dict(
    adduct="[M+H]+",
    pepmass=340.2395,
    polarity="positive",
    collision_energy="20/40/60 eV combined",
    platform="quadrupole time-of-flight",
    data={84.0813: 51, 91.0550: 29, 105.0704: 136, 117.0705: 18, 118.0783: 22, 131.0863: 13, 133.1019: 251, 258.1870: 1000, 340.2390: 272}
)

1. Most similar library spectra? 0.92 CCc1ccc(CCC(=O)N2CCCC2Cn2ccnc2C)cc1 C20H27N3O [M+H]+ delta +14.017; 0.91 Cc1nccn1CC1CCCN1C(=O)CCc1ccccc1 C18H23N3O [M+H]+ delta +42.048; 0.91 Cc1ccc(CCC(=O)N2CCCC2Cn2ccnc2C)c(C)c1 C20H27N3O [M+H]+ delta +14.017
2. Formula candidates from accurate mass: C18H30FN3O2 (+0.1 ppm), C21H29N3O (+3.4 ppm), C17H35ClFNO2 (-5.3 ppm); 17 CHNOPSFCl formulas within 10 ppm
3. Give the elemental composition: C21H29N3O
4. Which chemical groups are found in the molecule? amide, benzene ring, pyrrolidine, imidazole
5. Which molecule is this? 1-{2-[(2-methyl-1H-imidazol-1-yl)methyl]pyrrolidin-1-yl}-3-[4-(propan-2-yl)phenyl]propan-1-one
6. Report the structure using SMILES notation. Cc1nccn1CC1CCCN1C(=O)CCc1ccc(C(C)C)cc1
